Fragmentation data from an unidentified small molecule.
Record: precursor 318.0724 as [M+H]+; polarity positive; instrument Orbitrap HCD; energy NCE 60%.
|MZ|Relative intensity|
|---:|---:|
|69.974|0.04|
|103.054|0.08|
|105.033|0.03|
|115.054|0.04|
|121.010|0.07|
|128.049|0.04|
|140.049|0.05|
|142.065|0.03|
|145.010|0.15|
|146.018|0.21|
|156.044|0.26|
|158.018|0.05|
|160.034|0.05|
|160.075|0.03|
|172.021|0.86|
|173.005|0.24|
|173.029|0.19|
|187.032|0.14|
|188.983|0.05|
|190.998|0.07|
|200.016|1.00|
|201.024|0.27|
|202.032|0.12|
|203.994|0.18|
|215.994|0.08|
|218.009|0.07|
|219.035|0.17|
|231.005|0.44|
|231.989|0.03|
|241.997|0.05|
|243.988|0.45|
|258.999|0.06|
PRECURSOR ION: C15H16N3OS2+
FORMULA: C15H15N3OS2
RDBE: 10
SMILES: n1c(SC(C)C)n(N)c(=O)c2cc(-c3ccccc3)sc12
